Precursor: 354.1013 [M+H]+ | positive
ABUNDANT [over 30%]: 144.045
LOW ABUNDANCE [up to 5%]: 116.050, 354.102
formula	C19H16ClN3O2
fragments	144.045 C9H6NO+
smiles	O=C(NC1CCN(c2cccc(Cl)c2)C1=O)c1ccc2cc[nH]c2c1
instrument	Bruker timsTOF Pro 2
collision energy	20 eV
ccs	189.4
